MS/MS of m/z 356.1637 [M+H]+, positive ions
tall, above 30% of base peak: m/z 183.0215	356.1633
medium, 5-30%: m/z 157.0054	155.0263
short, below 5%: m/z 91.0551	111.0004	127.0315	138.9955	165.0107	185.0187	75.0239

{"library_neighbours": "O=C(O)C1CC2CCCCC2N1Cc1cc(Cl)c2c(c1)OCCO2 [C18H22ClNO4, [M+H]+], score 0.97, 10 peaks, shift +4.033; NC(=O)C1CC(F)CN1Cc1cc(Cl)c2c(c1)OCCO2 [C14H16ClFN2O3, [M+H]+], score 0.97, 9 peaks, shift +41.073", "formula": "C18H26ClNO4", "fragments": "183.0215 C9H8ClO2+; 157.0054 C7H6ClO2+; 155.0263 C8H8ClO+; 111.0004 C6H4Cl+; 91.0551 C7H7+", "smiles": "c12cc(Cl)c(CN3CCC(CCO)(CCO)CC3)cc1OCCO2", "name": "2-{1-[(7-chloro-2,3-dihydro-1,4-benzodioxin-6-yl)methyl]-4-(2-hydroxyethyl)piperidin-4-yl}ethan-1-ol", "instrument": "Bruker timsTOF Pro 2", "collision_energy": "stepped 20/40/60 eV", "ccs": "185.0"}
